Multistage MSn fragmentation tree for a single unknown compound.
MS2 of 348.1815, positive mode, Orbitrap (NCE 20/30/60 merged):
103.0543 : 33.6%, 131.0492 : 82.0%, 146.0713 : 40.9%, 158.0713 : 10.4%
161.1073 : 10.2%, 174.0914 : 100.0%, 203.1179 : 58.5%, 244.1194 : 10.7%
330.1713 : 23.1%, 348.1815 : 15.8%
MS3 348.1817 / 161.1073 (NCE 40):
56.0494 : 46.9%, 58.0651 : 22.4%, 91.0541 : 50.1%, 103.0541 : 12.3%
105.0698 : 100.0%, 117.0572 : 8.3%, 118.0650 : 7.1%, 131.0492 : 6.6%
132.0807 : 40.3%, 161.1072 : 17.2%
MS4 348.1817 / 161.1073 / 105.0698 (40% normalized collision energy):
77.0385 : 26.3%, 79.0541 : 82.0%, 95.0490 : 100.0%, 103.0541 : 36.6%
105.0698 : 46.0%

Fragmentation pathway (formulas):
C20H22N5O+, minus C10H9N3O gives C10H13N2+, minus C2H4N2 gives C8H9+
Question: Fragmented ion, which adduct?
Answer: [M+H]+
Question: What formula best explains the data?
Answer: C20H21N5O
Question: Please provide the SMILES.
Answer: O=C1CC(c2ccccc2)N(Cc2ncnn2-c2ccccc2)CCN1
